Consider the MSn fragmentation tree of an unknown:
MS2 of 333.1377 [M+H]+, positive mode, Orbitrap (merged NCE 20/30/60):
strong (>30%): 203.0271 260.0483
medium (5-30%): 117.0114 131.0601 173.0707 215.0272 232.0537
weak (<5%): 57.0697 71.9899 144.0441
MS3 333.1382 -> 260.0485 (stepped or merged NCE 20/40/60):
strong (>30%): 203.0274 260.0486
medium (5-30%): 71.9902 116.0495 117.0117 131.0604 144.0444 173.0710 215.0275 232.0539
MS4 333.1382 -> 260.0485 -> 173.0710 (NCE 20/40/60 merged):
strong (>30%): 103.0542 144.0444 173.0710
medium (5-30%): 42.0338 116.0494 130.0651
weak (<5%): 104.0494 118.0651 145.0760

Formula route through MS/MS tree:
C16H21N4O2S+ -(C4H11N)-> C12H10N3O2S+ -(C2HNOS)-> C10H9N2O+
State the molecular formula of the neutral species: C16H20N4O2S. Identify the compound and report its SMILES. CC(C)(C)NC(=O)CSc1nc(=O)c(-c2ccccc2)c(N)[nH]1.
